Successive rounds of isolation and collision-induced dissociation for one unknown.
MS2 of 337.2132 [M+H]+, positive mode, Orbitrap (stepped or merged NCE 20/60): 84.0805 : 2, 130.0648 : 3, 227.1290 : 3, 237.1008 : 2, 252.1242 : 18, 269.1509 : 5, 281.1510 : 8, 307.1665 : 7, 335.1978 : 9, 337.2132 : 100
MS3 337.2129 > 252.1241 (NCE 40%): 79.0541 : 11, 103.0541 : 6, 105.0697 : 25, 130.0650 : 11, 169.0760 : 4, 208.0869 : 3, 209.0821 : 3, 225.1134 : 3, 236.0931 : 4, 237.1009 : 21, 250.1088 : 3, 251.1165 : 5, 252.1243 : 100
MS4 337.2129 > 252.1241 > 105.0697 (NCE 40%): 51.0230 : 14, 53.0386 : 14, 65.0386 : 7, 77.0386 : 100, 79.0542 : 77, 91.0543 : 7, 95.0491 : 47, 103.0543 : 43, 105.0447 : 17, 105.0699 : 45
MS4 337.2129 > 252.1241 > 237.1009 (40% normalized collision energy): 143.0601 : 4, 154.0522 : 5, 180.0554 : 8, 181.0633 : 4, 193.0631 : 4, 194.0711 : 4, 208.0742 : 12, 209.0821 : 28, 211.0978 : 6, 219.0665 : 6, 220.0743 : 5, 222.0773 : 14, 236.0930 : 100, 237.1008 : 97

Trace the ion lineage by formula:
C19H25N6+ -(C5H11N)-> C14H14N5+ -(C6H5N5)-> C8H9+
C19H25N6+ -(C5H11N)-> C14H14N5+ -(CH3)-> C13H11N5+
formula	C19H24N6
smiles	Cc1ccc(Nc2nc(N3CCCCC3)nc3c2cnn3C)c(C)c1
